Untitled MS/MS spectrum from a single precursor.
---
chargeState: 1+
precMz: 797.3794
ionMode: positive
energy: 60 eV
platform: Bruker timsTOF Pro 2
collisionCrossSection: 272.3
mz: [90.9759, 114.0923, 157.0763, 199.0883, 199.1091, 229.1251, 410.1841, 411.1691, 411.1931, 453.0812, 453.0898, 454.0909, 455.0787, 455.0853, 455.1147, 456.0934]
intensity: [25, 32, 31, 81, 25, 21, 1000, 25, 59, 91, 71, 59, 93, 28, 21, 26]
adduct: [2M+Na]+
neutral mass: 387.1947
precursor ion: C48H50N6NaO4+
fragments: 410.1841 C24H25N3NaO2+; 199.0883 C12H11N2O+; 157.0763 C10H9N2+; 114.0923 C6H12NO+
formula: C24H25N3O2
groups: amide; benzene ring; pyrazole
smiles: O=C(NC1CC1c1ccccc1)C1CCOC1c1cnn(Cc2ccccc2)c1
name: (2S,3S)-2-(1-benzyl-1H-pyrazol-4-yl)-N-(2-phenylcyclopropyl)oxolane-3-carboxamide
